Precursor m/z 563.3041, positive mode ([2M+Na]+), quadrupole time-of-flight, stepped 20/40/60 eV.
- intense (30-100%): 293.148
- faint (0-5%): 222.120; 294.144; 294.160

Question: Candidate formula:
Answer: C13H22N2O4
Question: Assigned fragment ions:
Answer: 293.148 C13H22N2NaO4+
